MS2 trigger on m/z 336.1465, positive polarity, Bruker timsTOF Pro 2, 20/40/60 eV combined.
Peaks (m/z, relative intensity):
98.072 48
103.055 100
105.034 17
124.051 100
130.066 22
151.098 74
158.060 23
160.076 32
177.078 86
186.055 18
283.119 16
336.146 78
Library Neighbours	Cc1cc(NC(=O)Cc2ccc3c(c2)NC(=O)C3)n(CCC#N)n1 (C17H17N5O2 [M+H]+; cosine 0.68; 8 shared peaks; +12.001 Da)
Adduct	[M+H]+
Formula	C18H17N5O2
Fragments	186.055 C11H8NO2+; 177.078 C8H9N4O+; 160.076 C10H10NO+; 158.060 C10H8NO+; 151.098 C7H11N4+; 130.066 C9H8N+; 124.051 C5H6N3O+; 98.072 C4H8N3+
Smiles	n1(CCC#N)nc(C)cc1NC(=O)Cc1coc(-c2ccccc2)n1
